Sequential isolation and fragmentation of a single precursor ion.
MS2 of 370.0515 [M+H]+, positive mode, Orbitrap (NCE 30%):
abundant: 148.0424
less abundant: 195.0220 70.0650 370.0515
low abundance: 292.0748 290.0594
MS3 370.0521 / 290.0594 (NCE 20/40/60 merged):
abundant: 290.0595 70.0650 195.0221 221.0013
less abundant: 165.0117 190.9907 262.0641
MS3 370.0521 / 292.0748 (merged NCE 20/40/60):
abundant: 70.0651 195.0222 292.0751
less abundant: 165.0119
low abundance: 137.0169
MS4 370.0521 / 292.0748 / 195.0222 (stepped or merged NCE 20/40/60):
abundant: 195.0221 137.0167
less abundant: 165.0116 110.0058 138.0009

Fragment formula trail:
C14H16N3O5S2+, minus CH4O2S gives C13H12N3O3S+
C14H16N3O5S2+, minus CH2O2S gives C13H14N3O3S+, minus C5H7NO gives C8H7N2O2S+
Formula	C14H15N3O5S2
Smiles	CS(=O)(=O)N1CCCC1C(=O)Nc1nc2cc3c(cc2s1)OCO3
